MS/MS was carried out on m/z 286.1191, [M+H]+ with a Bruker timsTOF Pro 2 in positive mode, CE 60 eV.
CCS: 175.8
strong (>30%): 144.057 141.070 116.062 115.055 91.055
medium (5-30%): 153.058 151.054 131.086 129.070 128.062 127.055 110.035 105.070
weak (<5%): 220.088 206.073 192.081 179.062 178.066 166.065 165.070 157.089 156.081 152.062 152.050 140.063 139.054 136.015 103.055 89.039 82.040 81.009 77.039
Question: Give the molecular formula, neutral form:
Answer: C15H15N3O3
Question: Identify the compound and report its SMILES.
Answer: Cc1cccc(C2CC2C(=O)Nc2cc(C(=O)O)[nH]n2)c1
